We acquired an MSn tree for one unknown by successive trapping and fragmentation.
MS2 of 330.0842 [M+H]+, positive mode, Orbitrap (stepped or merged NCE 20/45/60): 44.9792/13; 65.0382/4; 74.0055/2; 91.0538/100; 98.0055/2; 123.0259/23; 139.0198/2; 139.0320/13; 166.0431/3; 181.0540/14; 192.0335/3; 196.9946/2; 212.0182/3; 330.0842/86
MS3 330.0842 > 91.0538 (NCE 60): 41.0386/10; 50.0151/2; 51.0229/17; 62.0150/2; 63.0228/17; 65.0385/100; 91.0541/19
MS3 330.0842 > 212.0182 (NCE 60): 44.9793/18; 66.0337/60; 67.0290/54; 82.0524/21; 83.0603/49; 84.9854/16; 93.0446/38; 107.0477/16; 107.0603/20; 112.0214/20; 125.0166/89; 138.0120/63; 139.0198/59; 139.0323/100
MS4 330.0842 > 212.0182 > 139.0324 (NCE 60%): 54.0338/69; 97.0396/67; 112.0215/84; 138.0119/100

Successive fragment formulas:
C15H16N5S2+ -(C8H9N5S2)-> C7H7+
- Neutral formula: C15H15N5S2
- Annotated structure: CSc1nc(C)cc(-n2cnc(SCc3ccccc3)n2)n1
